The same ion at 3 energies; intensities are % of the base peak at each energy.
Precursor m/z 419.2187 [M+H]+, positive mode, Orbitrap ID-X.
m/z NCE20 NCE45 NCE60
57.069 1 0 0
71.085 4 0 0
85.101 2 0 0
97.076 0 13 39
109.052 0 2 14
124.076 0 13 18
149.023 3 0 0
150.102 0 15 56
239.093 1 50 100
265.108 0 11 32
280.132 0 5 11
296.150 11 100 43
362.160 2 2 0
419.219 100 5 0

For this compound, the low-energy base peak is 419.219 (C23H27N6O2+) and the high-energy base peak is 239.093 (C13H11N4O+).
FRAGMENTS: 296.150 C16H18N5O+, 265.108 C15H13N4O+, 239.093 C13H11N4O+, 150.102 C8H12N3+, 124.076 C7H10NO+, 109.052 C6H7NO+, 97.076 C5H9N2+
FORMULA: C23H26N6O2
SMILES: COc1ccccc1NC(=O)Nc1cccc(-c2ccc(N3CCN(C)CC3)nn2)c1
